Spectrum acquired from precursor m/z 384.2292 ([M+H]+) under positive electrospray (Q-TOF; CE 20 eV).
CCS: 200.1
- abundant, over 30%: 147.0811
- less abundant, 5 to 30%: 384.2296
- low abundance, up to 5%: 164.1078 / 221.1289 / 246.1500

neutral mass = 383.2209
candidate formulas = C12H30FN9O2S (-2.1 ppm), C22H29N3O3 (+2.7 ppm), C18H33F3NO2P (+4.8 ppm), C19H33N3O3S (-6.1 ppm), C19H31ClFN5 (-8.6 ppm); 46 CHNOPSFCl formulas within 10 ppm
formula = C22H29N3O3
precursor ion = C22H30N3O3+
rdbe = 10
smiles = CCCc1ccc(C(=O)NC2(c3nc(C4CCCC4)no3)CCOCC2)cc1
